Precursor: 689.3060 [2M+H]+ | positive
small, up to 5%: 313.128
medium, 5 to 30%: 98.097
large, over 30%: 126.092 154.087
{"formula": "C17H20N4O4", "fragments": "154.087 C8H12NO2+, 126.092 C7H12NO+, 98.097 C6H12N+", "groups": "ester, amide, lactam, methoxy, benzene ring, pyrazole", "name": "methyl 5-[2-(2-oxoazepan-1-yl)acetamido]-1H-indazole-3-carboxylate", "smiles": "COC(=O)c1n[nH]c2ccc(NC(=O)CN3CCCCCC3=O)cc12", "instrument": "Bruker timsTOF Pro 2", "collision_energy": "60 eV", "ccs": "249.6"}
